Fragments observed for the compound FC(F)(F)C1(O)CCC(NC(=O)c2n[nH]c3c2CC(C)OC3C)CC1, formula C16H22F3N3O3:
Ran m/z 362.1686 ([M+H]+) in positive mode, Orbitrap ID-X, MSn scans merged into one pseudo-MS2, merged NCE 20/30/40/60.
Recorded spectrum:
362.1681 / 14 "C16H23F3N3O3+"
197.0921 / 100
196.1081 / 15 "C9H14N3O2+"
179.0816 / 51 "C9H11N2O2+"
153.0658 / 16 "C7H9N2O2+"
149.0572 / 2 "C7H8F3+"
135.0553 / 67 "C7H7N2O+"
95.0491 / 7 "C6H7O+"
80.0494 / 8 "C5H6N+"
77.0385 / 8 "C6H5+"
67.0178 / 61 "C4H3O+"
54.0338 / 4 "C3H4N+"
53.0386 / 12 "C4H5+"
51.0229 / 3 "C4H3+"
